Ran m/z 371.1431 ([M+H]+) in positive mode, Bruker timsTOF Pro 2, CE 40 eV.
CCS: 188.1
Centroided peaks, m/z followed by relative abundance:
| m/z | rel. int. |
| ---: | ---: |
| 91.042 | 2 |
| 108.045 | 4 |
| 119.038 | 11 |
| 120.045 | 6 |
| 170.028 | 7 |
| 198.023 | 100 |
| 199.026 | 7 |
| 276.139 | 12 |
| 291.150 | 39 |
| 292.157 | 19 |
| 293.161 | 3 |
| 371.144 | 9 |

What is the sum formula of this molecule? C20H22N2O3S. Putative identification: N-[3-({1',2'-dihydrospiro[cyclopentane-1,3'-indol]-1'-yl}carbonyl)phenyl]methanesulfonamide. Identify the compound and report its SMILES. c1ccc(C(=O)N2CC3(CCCC3)c3ccccc32)cc1NS(C)(=O)=O.
